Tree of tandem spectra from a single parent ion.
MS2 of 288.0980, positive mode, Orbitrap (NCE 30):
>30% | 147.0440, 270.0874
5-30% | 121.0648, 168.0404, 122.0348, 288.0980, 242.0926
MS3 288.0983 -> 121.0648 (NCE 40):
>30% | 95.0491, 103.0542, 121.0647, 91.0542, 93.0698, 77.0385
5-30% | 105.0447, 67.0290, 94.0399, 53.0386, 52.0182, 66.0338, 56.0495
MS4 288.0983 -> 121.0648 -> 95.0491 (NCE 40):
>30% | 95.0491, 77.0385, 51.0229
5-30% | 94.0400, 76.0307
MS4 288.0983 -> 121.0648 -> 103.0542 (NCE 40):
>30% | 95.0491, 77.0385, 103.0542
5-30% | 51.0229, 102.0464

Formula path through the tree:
C14H14N3O4+ -(C6H5N3O3)-> C8H9O+ -(C2H2)-> C6H7O+
C14H14N3O4+ -(C6H5N3O3)-> C8H9O+ -(H2O)-> C8H7+
Ion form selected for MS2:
[M+H]+
Identify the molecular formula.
C14H13N3O4
Connectivity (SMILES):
c12cc(C(=O)Nc3ccn(CC(=O)O)n3)ccc1OCC2
